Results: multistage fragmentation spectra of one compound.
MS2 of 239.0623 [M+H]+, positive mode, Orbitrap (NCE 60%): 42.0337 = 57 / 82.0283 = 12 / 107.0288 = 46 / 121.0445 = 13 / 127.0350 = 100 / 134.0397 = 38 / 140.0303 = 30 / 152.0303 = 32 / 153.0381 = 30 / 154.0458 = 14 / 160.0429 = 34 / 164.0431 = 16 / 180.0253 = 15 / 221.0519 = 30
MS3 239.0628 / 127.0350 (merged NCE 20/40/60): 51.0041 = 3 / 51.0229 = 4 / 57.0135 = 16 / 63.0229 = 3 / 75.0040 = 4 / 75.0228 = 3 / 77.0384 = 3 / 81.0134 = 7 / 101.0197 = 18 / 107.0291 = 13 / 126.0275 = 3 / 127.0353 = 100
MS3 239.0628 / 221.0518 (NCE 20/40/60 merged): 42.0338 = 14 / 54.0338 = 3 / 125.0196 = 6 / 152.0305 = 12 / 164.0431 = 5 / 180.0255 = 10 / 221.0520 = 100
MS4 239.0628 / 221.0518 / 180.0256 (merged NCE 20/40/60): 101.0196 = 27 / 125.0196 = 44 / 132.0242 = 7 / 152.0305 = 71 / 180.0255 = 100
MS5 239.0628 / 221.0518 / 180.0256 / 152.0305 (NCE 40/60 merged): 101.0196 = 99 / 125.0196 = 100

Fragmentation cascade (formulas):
C11H9F2N2O2+, minus H2O gives C11H7F2N2O+, minus C2H3N gives C9H4F2NO+, minus CO gives C8H4F2N+
{"formula": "C11H8F2N2O2", "smiles": "Cn1cc(C(=O)O)c(-c2ccc(F)cc2F)n1"}
